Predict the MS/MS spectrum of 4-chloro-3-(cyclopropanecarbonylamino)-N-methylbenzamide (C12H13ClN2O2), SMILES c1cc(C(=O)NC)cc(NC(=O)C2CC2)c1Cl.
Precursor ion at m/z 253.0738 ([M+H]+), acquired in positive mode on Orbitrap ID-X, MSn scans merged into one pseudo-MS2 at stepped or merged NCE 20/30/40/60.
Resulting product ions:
[63.0228, 457]
[69.0333, 96] "C4H5O+"
[91.0177, 408]
[158.0599, 236] "C10H8NO+"
[186.0549, 999] "C11H8NO2+"
[222.0317, 476] "C11H9ClNO2+"
[253.0739, 111] "C12H14ClN2O2+"
